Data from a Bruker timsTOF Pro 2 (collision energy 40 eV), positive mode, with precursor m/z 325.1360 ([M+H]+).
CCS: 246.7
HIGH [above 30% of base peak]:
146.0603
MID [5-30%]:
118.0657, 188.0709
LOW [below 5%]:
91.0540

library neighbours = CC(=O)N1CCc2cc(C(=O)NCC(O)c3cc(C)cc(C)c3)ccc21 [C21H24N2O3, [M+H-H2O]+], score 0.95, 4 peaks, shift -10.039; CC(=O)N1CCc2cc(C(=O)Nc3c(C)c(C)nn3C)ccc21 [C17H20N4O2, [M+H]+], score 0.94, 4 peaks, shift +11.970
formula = C16H18F2N2O3
fragments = 188.0709 C11H10NO2+; 146.0603 C9H8NO+; 118.0657 C5H9FNO+
rdbe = 8
smiles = CC(=O)N1CCc2cc(C(=O)N3CC(F)(F)CC3CO)ccc21
